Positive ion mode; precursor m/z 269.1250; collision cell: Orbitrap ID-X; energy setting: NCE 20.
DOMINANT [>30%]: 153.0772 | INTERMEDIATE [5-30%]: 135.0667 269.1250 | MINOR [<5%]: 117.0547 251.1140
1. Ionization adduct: [M+H]+
2. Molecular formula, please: C11H16N4O4
3. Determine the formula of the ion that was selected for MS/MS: C11H17N4O4+
4. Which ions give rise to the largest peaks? 153.0772 C6H9N4O+, 135.0667 C6H7N4+
5. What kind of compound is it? Organoheterocyclic compounds > Imidazodiazepines
6. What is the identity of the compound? pentostatin
7. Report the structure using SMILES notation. OCC1OC(n2cnc3c2NC=NCC3O)CC1O
8. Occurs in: Streptomyces antibioticus, Aspergillus nidulans
